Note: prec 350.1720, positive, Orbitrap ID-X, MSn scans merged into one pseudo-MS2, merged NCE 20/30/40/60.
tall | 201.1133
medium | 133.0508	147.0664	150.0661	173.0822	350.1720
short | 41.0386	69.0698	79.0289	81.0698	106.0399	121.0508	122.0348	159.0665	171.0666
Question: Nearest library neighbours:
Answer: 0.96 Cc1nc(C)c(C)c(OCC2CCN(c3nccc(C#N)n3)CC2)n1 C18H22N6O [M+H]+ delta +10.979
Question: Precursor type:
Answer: [M+H]+
Question: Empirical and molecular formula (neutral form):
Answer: C18H19N7O
Question: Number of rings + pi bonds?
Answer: 13
Question: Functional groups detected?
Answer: nitrile, piperidine, imidazole, pyrimidine
Question: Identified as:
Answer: 2-{4-[({2-methylimidazo[1,2-b]pyridazin-6-yl}oxy)methyl]piperidin-1-yl}pyrimidine-4-carbonitrile
Question: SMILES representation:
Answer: Cc1cn2nc(OCC3CCN(c4nccc(C#N)n4)CC3)ccc2n1
